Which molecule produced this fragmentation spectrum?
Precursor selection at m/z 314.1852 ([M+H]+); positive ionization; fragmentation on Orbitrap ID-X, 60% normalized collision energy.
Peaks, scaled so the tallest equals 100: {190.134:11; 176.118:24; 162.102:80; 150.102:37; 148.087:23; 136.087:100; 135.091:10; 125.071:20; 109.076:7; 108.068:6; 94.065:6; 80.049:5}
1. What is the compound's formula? C18H23N3O2
2. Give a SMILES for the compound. COc1ccc(OC2CCN(c3ncc(C)c(C)n3)CC2)cc1
